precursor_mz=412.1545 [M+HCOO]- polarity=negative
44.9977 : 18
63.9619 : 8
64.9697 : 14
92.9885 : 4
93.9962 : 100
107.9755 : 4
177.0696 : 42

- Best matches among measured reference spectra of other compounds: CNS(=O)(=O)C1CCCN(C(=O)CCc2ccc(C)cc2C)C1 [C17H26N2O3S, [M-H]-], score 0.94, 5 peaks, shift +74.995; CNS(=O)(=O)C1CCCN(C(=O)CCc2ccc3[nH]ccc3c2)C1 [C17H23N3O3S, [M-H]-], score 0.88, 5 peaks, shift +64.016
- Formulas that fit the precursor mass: C17H25N3O4S (-0.8 ppm), C17H22F5NO2 (-2.1 ppm), C12H25F4N3O3S (+2.8 ppm), C10H22F5N7S (-4.0 ppm), C18H21N7S (-4.4 ppm); 36 CHNOPSFCl formulas within 5 ppm
- Identify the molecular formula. C17H25N3O4S
- Elemental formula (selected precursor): C18H26N3O6S-
- Deduced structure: CNS(=O)(=O)C1CCN(C(=O)NC2COc3c(C)cccc3C2)CC1
- Which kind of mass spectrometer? Orbitrap ID-X
- Collision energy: NCE 60%
